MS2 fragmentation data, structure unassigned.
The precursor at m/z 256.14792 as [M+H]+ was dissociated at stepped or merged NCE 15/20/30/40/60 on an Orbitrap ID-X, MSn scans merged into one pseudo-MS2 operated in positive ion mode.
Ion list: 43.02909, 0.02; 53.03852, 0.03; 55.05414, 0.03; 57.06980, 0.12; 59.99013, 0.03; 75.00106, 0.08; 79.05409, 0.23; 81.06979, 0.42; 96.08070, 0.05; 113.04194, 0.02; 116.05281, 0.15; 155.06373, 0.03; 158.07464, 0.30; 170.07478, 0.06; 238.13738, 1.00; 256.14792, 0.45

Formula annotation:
C12H21N3OS
Structure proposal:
CC(C)(C)c1nsc(NCC2(O)CCCC2)n1
